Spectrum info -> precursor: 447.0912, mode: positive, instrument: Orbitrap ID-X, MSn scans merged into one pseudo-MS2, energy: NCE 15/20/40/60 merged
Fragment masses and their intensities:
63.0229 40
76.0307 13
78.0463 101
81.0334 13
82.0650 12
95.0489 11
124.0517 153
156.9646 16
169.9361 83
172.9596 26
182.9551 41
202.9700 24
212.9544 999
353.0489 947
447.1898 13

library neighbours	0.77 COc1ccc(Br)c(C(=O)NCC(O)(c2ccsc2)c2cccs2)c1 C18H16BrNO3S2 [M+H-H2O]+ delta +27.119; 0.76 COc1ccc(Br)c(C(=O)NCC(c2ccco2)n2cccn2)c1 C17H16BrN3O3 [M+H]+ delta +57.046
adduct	[M+H]+
formula	C21H23BrN2O4
fragments	353.0489 C15H18BrN2O3+; 212.9544 C8H6BrO2+; 124.0517 C7H8O2+
smiles	COc1ccc(Br)c(C(=O)NCC2CCN(C(=O)Oc3ccccc3)CC2)c1
